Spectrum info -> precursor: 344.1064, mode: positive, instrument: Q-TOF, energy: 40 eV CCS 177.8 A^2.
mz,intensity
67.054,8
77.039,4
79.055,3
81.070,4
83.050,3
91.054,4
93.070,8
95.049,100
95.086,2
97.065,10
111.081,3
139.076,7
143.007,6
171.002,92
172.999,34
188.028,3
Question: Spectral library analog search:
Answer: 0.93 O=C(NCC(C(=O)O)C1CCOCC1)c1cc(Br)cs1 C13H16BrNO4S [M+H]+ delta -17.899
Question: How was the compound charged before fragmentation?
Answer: [M+H]+
Question: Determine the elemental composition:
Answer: C16H19ClFNO4
Question: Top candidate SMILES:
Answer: Cc1ccc(C(=O)NCC(C(=O)O)C2CCOCC2)c(F)c1Cl
